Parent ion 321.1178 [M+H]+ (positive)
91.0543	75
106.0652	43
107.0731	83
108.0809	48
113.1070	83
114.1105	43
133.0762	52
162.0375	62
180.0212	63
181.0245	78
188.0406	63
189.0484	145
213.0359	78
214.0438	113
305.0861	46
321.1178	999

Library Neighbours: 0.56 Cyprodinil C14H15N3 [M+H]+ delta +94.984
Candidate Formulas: C13H20O9 (-0.7 ppm), C13H19F2N2O3P (+1.2 ppm), C18H16N4S (+3.0 ppm), C14H24O4S2 (-3.4 ppm), C10H12F4N8 (-4.9 ppm); 31 CHNOPSFCl formulas within 5 ppm
Formula: C18H16N4S
Precursor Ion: C18H17N4S+
Fragments: 214.0438 C11H8N3S+; 213.0359 C11H7N3S+; 107.0731 C7H9N+
Smiles: c1(C)cc(C)c2sc3c(Nc4cccc(C)c4)ncnc3c2n1
Instrument: Orbitrap ID-X
Collision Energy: stepped or merged NCE 20/60
